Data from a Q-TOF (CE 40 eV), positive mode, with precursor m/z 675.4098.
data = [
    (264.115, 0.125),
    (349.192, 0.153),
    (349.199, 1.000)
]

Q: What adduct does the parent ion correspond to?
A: [2M+Na]+
Q: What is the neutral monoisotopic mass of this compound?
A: 326.2107
Q: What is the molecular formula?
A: C19H26N4O
Q: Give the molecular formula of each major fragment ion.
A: 349.199 C19H26N4NaO+; 264.115 C16H14N3O+
Q: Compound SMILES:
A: CC1(C)CCN1C(=O)NCc1nccn1CCCc1ccccc1
Q: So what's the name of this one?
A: 2,2-dimethyl-N-{[1-(3-phenylpropyl)-1H-imidazol-2-yl]methyl}azetidine-1-carboxamide
